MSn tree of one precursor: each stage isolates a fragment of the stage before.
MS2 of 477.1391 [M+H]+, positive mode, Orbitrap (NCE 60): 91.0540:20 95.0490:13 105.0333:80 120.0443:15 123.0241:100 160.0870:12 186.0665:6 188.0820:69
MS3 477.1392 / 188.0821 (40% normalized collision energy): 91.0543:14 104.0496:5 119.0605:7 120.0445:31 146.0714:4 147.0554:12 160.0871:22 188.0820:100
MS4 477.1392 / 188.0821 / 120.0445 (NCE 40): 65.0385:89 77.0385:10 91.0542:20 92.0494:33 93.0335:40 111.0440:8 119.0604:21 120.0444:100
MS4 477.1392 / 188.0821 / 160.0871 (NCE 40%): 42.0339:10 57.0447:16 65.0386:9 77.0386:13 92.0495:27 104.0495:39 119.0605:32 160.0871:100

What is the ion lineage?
C25H22FN4O3S+, minus C15H12FNO2S gives C10H10N3O+, minus C3H4N2 gives C7H6NO+
C25H22FN4O3S+, minus C15H12FNO2S gives C10H10N3O+, minus CO gives C9H10N3+
What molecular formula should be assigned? C25H21FN4O3S. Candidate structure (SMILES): COc1ccccc1-n1c(CNC(=O)c2ccccc2F)nnc1SCC(=O)c1ccccc1.
